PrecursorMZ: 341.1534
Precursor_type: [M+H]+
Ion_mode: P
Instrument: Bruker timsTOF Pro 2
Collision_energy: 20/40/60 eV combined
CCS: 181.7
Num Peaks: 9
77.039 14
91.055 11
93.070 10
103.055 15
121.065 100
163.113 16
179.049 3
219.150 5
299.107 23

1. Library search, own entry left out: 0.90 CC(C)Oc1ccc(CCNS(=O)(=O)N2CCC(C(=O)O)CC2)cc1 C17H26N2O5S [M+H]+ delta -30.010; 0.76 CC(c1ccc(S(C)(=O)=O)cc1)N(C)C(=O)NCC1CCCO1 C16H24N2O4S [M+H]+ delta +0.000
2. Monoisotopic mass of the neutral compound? 340.1457
3. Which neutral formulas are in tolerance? C16H30ClFS2 (-0.1 ppm), C16H24N2O4S (+1.3 ppm), C16H25ClN4S (-8.0 ppm); 58 CHNOPSFCl formulas within 10 ppm
4. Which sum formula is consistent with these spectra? C16H24N2O4S
5. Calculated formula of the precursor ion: C16H25N2O4S+
6. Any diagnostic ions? 91.055 = benzyl/tropylium; 77.039 = phenyl
7. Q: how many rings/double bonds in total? 6
8. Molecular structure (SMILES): O=C(NCCc1ccc(OC(C)C)cc1)C1CCN(C)S1(=O)=O
